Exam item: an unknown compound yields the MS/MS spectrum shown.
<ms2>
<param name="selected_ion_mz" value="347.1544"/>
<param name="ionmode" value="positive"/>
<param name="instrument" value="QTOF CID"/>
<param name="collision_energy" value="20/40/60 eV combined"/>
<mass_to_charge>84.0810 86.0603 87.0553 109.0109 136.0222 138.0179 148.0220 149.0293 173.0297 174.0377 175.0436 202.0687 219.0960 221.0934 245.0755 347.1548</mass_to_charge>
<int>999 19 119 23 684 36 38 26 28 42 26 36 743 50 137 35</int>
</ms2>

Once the [M+H]+ adduct is accounted for, M = 347.1544 - 1.0073 = 346.1471 Da.
Against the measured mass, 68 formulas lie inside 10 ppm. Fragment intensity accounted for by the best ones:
C14H23FN4O3S -1.1 ppm, 92%
C17H22N4O2S +2.2 ppm, 97%
C15H27N2O3PS -2.5 ppm, 90%
C17H22N4O2S accounts for the largest share of fragment intensity and is selected (+2.2 ppm, RDBE 9).
Assign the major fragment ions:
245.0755 C13H13N2OS+, loss of C4H10N2O
219.0960 C12H15N2S+, loss of C5H8N2O2
136.0222 C7H6NS+, loss of C10H17N3O2
87.0553 C3H7N2O+, loss of C14H16N2OS
84.0810 C5H10N+, loss of C12H13N3O2S; tetrahydropyridinium (piperidine type)
The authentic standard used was N-(2-{[2-(1,3-benzothiazol-2-yl)piperidine-1-carbonyl]amino}ethyl)acetamide, C17H22N4O2S, SMILES CC(=O)NCCNC(=O)N1CCCCC1c1nc2ccccc2s1.
